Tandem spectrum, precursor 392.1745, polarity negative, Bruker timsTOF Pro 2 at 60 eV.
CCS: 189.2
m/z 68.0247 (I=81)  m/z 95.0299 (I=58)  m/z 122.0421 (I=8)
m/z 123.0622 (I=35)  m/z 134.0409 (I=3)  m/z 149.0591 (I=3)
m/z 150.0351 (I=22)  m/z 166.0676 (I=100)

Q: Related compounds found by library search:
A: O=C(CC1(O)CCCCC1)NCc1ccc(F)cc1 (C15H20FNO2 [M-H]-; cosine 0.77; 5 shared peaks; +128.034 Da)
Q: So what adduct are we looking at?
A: [M+HCOO]-
Q: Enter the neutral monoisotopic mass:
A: 347.1758
Q: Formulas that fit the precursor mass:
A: C16H29NO5S (-1.0 ppm), C11H28Cl2FN7 (-1.2 ppm), C17H22FN5O2 (+1.6 ppm), C14H23F2N5O3 (-1.7 ppm), C10H27F2N7S2 (+7.4 ppm); 39 CHNOPSFCl formulas within 10 ppm
Q: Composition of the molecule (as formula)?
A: C17H22FN5O2
Q: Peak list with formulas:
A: 166.0676 C9H9FNO-, 134.0409 C8H5FN-, 122.0421 C7H5FN-, 95.0299 C6H4F-, 68.0247 C2H2N3-
Q: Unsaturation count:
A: 9
Q: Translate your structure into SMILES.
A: O=C(CN1CCCC(O)(Cn2ccnn2)C1)NCc1ccc(F)cc1
